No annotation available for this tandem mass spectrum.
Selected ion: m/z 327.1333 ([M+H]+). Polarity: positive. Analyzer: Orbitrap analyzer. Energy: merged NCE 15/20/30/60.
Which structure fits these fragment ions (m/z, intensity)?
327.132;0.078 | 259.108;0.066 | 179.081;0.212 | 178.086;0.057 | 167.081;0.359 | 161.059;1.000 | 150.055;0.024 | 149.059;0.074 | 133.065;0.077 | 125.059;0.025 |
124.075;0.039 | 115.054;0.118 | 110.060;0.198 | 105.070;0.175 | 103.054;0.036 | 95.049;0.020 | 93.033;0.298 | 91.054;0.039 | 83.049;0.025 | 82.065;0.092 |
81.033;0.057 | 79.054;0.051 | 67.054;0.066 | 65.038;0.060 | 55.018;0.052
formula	C18H18N2O4
smiles	COc1cccc(NC(=O)NCC(c2ccco2)c2ccco2)c1
